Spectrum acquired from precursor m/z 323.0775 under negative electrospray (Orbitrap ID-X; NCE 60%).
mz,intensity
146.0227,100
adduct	[M+Cl]-
formula	C13H15F3N2O2
precursor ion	C13H15ClF3N2O2-
smiles	O=C(NCC1CCCOC1)c1ccc(C(F)(F)F)nc1
